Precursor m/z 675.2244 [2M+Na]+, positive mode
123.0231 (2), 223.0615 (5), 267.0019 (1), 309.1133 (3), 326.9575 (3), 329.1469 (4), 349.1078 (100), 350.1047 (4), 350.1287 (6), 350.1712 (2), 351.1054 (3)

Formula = C17H15FN4O2
Precursor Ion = C34H30F2N8NaO4+
Smiles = O=C(Nc1cccc(OCCn2cncn2)c1)c1ccc(F)cc1
Instrument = Bruker timsTOF Pro 2
Collision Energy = 60 eV
Ccs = 244.1
